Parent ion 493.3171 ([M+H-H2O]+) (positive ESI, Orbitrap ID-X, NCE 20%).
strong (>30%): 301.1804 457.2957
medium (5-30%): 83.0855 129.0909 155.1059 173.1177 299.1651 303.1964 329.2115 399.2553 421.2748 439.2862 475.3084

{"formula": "C28H46O8", "fragments": "457.2957 C28H41O5+, 301.1804 C19H25O3+, 129.0909 C7H13O2+", "np_class": "Terpenoids / Steroids", "smiles": "CC(CC(O)C(C)(O)C1CCC2(O)C3=CC(=O)C4CC(O)C(O)CC4(C)C3CCC12C)C(C)(O)CO"}
